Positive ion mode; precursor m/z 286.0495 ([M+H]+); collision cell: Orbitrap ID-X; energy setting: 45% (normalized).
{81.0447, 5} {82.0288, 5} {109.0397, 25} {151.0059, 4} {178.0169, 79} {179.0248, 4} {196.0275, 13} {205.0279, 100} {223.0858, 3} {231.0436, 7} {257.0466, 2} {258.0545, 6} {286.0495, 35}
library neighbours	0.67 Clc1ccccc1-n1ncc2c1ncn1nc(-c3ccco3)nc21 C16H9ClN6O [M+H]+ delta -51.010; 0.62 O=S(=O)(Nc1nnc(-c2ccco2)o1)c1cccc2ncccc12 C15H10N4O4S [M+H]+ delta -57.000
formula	C13H8ClN5O
fragments	258.0545 C12H9ClN5+, 205.0279 C9H6ClN4+
smiles	Nc1nc2ccc(Cl)cc2c2nc(-c3ccco3)nn12
